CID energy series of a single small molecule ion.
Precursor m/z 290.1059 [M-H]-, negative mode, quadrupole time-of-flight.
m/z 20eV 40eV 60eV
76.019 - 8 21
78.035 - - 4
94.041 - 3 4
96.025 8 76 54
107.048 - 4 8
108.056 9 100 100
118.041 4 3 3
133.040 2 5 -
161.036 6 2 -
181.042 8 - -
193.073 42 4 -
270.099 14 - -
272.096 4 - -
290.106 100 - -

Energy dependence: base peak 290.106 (C13H13FN5O2-) at low CE -> 108.056 (C5H6N3-) at high CE.
Q: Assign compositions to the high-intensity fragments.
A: 270.099 C13H12N5O2-, 193.073 C8H9N4O2-, 108.056 C5H6N3-, 96.025 C5H3FN-, 76.019 C5H2N-
Q: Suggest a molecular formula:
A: C13H14FN5O2
Q: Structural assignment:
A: O=C(NCC1CCC(c2ncn[nH]2)O1)c1ccncc1F
